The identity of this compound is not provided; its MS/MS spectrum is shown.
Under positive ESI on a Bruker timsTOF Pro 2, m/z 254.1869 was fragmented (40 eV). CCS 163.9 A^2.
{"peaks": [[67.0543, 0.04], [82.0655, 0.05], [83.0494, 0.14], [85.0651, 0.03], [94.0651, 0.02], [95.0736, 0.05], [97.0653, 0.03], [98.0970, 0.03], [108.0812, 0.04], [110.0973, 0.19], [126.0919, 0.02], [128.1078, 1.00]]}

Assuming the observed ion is [M+H]+, M is 254.1869 - 1.0073 = 253.1796 Da.
Candidate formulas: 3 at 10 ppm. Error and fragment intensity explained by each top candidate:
C10H24FN3O3 -2.2 ppm, 0%
C13H23N3O2 +2.4 ppm, 100%
C8H24ClN7 +5.7 ppm, 0%
Annotation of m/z 128.1078 as C7H14NO+ requires C13H23N3O2; C8H24ClN7 cannot supply it.
C13H23N3O2 is favoured by the fragmentation data (+2.4 ppm; RDBE 4).
Sub-formulas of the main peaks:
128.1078 C7H14NO+, loss of C6H10N2O
110.0973 C7H12N+, loss of C6H12N2O2
108.0812 C7H10N+, loss of C6H14N2O2
95.0736 C6H9N+, loss of C7H15N2O2
83.0494 C5H7O+, loss of C8H17N3O
82.0655 C5H8N+, loss of C8H16N2O2
67.0543 C5H7+, loss of C8H17N3O2
Annotated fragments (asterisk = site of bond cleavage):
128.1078 *CN1CCC(CO)CC1
110.0973 *CC1CCN(C*)CC1
108.0812 *CC1CCN(C*)CC1
82.0655 *C1CCN(*)CC1
Structure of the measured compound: {1-[(5-tert-butyl-1,2,4-oxadiazol-3-yl)methyl]piperidin-4-yl}methanol, C13H23N3O2, CC(C)(C)c1nc(CN2CCC(CO)CC2)no1.
